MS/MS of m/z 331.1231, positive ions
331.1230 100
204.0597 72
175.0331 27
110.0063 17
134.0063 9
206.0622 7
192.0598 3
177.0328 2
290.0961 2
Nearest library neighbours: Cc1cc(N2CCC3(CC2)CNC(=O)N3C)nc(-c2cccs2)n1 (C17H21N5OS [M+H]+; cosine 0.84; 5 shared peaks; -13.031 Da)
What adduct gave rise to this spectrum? [M+H]+
Uncharged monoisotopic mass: 330.1150
Formula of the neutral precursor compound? C16H18N4O2S
Structure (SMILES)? Cc1cc(N2CC3(CC(O)CNC3=O)C2)nc(-c2cccs2)n1
Which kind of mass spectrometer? Bruker timsTOF Pro 2
CE: 20/40/60 eV combined
CCS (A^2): 180.3
